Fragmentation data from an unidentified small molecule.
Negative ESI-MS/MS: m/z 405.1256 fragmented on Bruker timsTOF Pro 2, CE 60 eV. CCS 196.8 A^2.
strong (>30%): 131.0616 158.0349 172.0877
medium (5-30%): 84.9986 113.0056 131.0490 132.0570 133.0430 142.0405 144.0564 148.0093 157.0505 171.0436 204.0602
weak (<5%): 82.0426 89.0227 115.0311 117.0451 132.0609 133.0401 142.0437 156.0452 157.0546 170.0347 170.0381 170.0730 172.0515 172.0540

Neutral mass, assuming [M-H]-: 405.1256 + 1.0073 = 406.1329 Da.
Got 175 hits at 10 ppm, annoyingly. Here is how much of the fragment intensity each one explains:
C17H27ClN2O5S -0.1 ppm, 100%
C13H17F3N8O4 +1.0 ppm, 100%
C19H18N8OS +1.1 ppm, 100%
Fragments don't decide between C19H18N8OS and C13H17F3N8O4 here. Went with C19H18N8OS (+1.1 ppm, RDBE 15).
The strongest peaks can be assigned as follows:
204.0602 C10H10N3S-, loss of C9H7N5O
172.0877 C10H10N3-, loss of C9H7N5OS
Interpreted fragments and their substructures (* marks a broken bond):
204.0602 *Sc1nnc(C)n1-c1ccc(C)cc1
172.0877 *c1nnc(C)n1-c1ccc(C)cc1
Conclusion: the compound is Cc1ccc(-n2c(C)nnc2SCC(=O)Nc2ccc(-n3cnnn3)cc2)cc1, formula C19H18N8OS.
